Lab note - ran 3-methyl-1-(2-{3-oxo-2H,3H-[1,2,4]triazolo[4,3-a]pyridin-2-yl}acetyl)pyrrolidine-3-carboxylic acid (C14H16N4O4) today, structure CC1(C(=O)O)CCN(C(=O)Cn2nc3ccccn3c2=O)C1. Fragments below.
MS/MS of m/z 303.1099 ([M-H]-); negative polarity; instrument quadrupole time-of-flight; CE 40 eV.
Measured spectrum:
128.0714 : 1.000 <C6H10NO2-> | 166.0742 : 0.422
93.0448 : 0.343 | 91.0290 : 0.200
97.0039 : 0.106 | 139.0893 : 0.081
134.0355 : 0.041 <C6H4N3O-> | 85.0292 : 0.021 <C4H5O2->
CCS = 179.1
